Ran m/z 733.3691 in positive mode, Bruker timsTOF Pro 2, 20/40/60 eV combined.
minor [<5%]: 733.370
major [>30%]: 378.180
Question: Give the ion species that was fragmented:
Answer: [2M+Na]+
Question: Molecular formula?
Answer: C20H25N3O3
